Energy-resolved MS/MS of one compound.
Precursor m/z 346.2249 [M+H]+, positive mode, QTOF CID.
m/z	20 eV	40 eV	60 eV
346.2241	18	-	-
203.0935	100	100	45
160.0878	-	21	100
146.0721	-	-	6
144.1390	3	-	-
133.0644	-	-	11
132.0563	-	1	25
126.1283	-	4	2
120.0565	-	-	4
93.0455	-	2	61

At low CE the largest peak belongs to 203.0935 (C10H11N4O+); by high CE, 160.0878 (C9H10N3+) is largest.
- Give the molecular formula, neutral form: C18H27N5O2
- Structural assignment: CC1(C)CN(C(=O)NCCCc2nnc3ccccn23)CC(C)(C)O1
- Which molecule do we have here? 2,2,6,6-tetramethyl-N-(3-{[1,2,4]triazolo[4,3-a]pyridin-3-yl}propyl)morpholine-4-carboxamide
